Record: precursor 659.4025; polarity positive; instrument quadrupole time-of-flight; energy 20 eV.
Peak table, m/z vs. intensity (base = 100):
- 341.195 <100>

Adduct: [2M+Na]+
Formula: C17H26N4O2
Fragments: 341.195 C17H26N4NaO2+
